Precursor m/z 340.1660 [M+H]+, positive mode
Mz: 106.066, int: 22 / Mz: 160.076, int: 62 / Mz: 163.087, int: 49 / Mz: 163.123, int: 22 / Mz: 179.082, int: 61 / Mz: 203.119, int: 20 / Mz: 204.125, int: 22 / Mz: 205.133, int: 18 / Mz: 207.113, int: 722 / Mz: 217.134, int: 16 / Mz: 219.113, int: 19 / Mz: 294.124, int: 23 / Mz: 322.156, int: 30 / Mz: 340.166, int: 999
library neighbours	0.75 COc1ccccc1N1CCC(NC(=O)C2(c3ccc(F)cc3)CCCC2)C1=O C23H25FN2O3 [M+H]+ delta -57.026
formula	C19H21N3O3
precursor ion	C19H22N3O3+
neutral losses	H2O (water) to 322.156
smiles	CCN(Cc1ncccc1C(=O)O)C1CCN(c2ccccc2)C1=O
name	2-{[ethyl(2-oxo-1-phenylpyrrolidin-3-yl)amino]methyl}pyridine-3-carboxylic acid
instrument	Bruker timsTOF Pro 2
collision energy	20 eV
ccs	180.4
